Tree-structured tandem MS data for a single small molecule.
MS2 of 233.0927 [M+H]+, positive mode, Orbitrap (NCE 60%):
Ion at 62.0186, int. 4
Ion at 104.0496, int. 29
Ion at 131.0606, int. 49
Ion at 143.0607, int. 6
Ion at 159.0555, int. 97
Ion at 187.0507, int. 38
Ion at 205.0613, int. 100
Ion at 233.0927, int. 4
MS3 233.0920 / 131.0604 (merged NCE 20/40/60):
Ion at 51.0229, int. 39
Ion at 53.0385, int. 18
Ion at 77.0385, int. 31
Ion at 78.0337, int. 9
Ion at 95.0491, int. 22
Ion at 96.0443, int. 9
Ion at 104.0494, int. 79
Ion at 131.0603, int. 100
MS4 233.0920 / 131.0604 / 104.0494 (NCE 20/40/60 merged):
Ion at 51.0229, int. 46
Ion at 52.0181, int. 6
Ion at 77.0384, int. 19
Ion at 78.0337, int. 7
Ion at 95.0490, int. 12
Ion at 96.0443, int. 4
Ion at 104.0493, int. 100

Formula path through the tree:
C12H13N2O3+, minus C4H6O3 gives C8H7N2+, minus CHN gives C7H6N+
Formula	C12H12N2O3
Smiles	CCn1cc(C(=O)O)c(=O)c2ccc(C)nc21
Name	nalidixic acid
Reported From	Phaseolus vulgaris
